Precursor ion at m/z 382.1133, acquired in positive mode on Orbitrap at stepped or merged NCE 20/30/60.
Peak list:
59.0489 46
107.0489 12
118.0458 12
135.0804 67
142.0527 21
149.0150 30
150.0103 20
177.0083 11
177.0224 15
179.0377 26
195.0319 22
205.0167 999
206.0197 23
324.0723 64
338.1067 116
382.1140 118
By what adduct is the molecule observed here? [M+H]+. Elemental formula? C19H17BClN3O3. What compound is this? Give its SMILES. c1cc(C(=O)Nc2ccc3c(c2)B(O)OC3(C)C)c(Cl)cc1-n1cccn1.
